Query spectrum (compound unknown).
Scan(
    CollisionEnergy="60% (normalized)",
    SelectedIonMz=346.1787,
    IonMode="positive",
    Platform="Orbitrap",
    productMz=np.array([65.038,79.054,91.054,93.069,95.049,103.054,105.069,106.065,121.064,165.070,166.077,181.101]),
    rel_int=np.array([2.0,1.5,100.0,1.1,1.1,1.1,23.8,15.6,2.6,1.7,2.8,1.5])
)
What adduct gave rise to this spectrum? [M+H]+
Assign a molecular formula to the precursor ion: C23H24NO2+
Precursor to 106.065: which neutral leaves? C16H16O2
Give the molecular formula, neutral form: C23H23NO2
Structure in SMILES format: CC(Oc1ccccc1)C(=O)N(Cc1ccccc1)Cc1ccccc1
